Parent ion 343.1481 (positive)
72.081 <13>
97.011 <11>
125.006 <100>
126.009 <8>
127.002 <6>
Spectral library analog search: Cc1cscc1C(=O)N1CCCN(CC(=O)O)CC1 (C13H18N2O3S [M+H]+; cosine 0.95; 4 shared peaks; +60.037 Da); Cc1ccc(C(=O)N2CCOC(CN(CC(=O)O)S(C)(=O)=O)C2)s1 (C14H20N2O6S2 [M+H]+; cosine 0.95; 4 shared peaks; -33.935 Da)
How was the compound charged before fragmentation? [M+H]+
Which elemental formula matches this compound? C19H22N2O2S
What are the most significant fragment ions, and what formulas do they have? 125.006 C6H5OS+; 97.011 C5H5S+; 72.081 C4H10N+
Structure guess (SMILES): c1ccc(CC(NC(=O)c2sccc2C)C(=O)N2CCCC2)cc1
Which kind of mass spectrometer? Bruker timsTOF Pro 2
Collision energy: 60 eV
Collision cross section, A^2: 180.3
